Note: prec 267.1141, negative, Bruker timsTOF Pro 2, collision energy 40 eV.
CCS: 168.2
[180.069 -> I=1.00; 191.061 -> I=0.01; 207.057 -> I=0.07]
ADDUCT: [M-H]-
CANDIDATE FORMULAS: C16H16N2O2 (+0.7 ppm), C14H21O3P (-5.4 ppm), C9H21FN4S2 (+8.2 ppm); 21 CHNOPSFCl formulas within 10 ppm
FORMULA: C16H16N2O2
SMILES: C(C)n1c2ccccc2c2cc(NC(=O)CO)ccc21
